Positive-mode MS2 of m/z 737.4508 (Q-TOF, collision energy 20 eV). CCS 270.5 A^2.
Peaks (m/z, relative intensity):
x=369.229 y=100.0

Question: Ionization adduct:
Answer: [2M+H]+
Question: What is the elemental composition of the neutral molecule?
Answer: C21H28N4O2
Question: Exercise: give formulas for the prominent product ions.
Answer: 369.229 C21H29N4O2+
Question: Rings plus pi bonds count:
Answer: 10
